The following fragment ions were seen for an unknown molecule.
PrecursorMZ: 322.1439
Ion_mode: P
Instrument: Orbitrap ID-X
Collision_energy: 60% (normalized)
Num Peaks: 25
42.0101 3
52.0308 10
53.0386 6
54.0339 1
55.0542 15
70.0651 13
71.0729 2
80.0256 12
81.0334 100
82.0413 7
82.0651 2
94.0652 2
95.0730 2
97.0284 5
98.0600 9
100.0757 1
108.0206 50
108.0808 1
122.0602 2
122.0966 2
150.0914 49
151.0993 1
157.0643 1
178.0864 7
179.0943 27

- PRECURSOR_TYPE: [M+H]+
- Formula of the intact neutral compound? C20H19NO3
- SMILES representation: O=C(c1ccc(COc2cccc3ccccc23)o1)N1CCCC1
